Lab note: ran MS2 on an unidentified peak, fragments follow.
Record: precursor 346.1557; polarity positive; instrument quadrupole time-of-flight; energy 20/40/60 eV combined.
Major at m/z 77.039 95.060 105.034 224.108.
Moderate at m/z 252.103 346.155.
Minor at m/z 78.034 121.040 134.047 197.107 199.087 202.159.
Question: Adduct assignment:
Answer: [M+H]+
Question: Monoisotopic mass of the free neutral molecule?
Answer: 345.1477
Question: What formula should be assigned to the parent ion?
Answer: C21H20N3O2+
Question: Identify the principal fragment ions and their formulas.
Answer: 252.103 C16H14NO2+; 224.108 C15H14NO+; 121.040 C6H5N2O+; 105.034 C7H5O+; 95.060 C5H7N2+; 77.039 C6H5+
Question: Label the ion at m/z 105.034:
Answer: C7H5O+
Question: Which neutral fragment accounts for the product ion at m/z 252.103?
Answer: C5H6N2
Question: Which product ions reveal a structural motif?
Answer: 105.034 = benzoyl, 77.039 = phenyl
Question: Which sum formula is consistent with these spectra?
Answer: C21H19N3O2
Question: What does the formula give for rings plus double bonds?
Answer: 14
Question: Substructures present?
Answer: amide; benzene ring; pyridine
Question: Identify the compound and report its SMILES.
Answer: c1ccc(C(=O)NC(Cc2ccccc2)C(=O)Nc2cccnc2)cc1
